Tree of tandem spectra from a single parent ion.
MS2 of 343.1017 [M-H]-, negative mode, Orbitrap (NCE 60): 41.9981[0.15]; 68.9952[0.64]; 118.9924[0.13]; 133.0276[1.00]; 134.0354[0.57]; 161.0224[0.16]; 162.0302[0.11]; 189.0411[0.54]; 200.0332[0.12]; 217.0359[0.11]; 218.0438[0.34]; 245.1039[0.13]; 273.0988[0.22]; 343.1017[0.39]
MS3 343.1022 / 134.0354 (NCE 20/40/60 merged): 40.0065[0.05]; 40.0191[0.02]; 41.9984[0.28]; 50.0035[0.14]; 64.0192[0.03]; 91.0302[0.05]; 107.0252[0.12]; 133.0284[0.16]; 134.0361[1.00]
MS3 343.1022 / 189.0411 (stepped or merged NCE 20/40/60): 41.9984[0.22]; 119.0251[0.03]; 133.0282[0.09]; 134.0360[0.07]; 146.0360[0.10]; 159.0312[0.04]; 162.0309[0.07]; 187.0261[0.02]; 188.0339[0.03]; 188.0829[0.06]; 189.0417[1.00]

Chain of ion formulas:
C14H14F3N4O3-, minus C8H10F3NO2 gives C6H4N3O-
C14H14F3N4O3-, minus C6H9F3O gives C8H5N4O2-
formula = C14H15F3N4O3
smiles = CC1(C)CN(C(=O)c2cnc3[nH]c(=O)[nH]c3c2)CC(C(F)(F)F)O1
